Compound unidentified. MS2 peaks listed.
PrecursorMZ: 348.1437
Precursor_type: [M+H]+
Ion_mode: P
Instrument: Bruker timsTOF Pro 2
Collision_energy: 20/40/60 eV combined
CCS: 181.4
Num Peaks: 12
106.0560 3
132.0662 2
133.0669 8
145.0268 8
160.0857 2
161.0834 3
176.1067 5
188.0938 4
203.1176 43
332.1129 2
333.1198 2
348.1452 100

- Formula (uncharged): C17H16F3N5
- Give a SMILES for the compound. CN(C)c1ncn(-c2cccc(NCc3cc(F)c(F)c(F)c3)c2)n1
